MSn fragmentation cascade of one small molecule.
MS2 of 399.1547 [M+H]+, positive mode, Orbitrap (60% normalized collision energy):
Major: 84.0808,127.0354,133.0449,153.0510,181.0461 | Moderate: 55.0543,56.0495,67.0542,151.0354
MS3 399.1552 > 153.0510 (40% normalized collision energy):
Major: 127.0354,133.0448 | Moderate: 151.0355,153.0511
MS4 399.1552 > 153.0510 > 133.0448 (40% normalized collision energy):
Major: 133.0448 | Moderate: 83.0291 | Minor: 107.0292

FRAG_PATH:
C19H25F2N2O3S+ -(C10H18N2O3S)-> C9H7F2+ -(FH)-> C9H6F+
1. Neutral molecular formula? C19H24F2N2O3S
2. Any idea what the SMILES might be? O=C(C1CC1c1c(F)cccc1F)N1CCC(N2CCS(=O)(=O)CC2)CC1
3. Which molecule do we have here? 4-{1-[2-(2,6-difluorophenyl)cyclopropanecarbonyl]piperidin-4-yl}-1lambda6-thiomorpholine-1,1-dione
